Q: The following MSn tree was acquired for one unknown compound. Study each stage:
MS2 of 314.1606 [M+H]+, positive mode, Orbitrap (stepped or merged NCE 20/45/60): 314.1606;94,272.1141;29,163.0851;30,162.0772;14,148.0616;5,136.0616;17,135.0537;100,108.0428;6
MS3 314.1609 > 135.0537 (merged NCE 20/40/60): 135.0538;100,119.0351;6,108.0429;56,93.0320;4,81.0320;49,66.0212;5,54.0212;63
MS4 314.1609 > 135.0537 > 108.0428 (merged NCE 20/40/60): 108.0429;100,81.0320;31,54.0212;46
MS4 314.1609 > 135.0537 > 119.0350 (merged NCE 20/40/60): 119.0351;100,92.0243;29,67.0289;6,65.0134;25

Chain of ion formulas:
C16H20N5O2+ -(C11H15O2)-> C5H5N5+ -(CHN)-> C4H4N4+
C16H20N5O2+ -(C11H15O2)-> C5H5N5+ -(H2N)-> C5H3N4+
Question: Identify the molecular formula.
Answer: C16H19N5O2
Question: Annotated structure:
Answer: CC(C)Oc1ccc(OCCn2cnc3c(N)ncnc32)cc1
